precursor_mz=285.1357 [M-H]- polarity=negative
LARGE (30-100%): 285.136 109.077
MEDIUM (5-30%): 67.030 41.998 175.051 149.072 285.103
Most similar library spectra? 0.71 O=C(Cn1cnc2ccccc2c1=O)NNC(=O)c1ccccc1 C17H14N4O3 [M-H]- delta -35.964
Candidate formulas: C15H18N4O2 (0.0 ppm), C8H18N10S (-2.4 ppm), C9H24Cl2N6 (-3.4 ppm); 12 CHNOPSFCl formulas within 5 ppm
Best-fit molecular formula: C15H18N4O2
What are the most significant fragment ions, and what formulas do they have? 109.077 C6H9N2-, 67.030 C3H3N2-, 41.998 CNO-
Telltale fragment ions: 41.998 = cyanate
What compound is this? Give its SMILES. Cc1ccc(C(N)=O)cc1NC(=O)c1cnn(C(C)C)c1
Instrument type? Orbitrap ID-X
Which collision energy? NCE 20/30/60 merged
